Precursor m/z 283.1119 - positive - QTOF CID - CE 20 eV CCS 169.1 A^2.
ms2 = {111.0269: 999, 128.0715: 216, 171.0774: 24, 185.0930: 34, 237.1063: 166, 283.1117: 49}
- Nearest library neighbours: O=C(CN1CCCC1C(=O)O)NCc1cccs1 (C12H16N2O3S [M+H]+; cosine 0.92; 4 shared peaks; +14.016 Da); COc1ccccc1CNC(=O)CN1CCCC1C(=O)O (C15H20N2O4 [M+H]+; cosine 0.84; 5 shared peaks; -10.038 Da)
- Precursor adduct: [M+H]+
- Exact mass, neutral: 282.1038
- Candidate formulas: C13H18N2O3S (+2.9 ppm), C11H23O4PS (-3.0 ppm), C10H17ClF2N4O (-4.5 ppm); 31 CHNOPSFCl formulas within 10 ppm
- Formula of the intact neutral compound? C13H18N2O3S
- Major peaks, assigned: 237.1063 C12H17N2OS+, 185.0930 C8H13N2O3+, 128.0715 C6H10NO2+, 111.0269 C6H7S+
- What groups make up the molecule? carboxylic acid; amide; tertiary amine; pyrrolidine; thiophene
- Identify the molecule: (2R)-1-({[(3-methylthiophen-2-yl)methyl]carbamoyl}methyl)pyrrolidine-2-carboxylic acid
- Annotated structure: Cc1ccsc1CNC(=O)CN1CCCC1C(=O)O
